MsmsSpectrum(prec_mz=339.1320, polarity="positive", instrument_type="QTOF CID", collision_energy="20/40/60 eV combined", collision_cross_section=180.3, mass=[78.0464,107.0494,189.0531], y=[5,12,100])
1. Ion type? [M+H]+
2. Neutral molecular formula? C17H17F3N2O2
3. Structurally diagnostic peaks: 107.0494 = hydroxybenzyl
4. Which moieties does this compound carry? amide, secondary amine, benzene ring, trifluoromethyl
5. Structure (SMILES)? NC(=O)C(NCc1ccc(OCC(F)(F)F)cc1)c1ccccc1
